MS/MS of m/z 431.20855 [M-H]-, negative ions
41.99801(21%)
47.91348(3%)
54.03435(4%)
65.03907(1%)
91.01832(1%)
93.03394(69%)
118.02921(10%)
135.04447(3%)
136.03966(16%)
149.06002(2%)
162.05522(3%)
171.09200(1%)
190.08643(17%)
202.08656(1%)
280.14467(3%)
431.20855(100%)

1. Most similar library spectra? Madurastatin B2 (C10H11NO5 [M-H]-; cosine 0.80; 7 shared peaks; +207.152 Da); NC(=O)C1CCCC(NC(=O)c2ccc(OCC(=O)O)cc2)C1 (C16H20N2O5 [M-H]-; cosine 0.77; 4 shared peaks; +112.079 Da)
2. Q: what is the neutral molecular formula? C25H28N4O3
3. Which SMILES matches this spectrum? COc1ccccc1C(=O)NC1CCN(C(=O)c2cc(-c3ccc(C)cc3C)n[nH]2)CC1
4. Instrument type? Orbitrap ID-X
5. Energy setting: NCE 20/60 merged
